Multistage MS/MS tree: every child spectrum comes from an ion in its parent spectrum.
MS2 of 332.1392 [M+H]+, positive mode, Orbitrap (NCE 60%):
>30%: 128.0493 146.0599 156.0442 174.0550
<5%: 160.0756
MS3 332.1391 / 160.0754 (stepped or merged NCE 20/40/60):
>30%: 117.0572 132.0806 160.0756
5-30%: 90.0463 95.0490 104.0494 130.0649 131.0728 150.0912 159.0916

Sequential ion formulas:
C20H18N3O2+, minus C10H8N2O gives C10H10NO+
Formula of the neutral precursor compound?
C20H17N3O2
Please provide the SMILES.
NC(=O)c1cccc2c1CCCN2C(=O)c1cccc2cccnc12
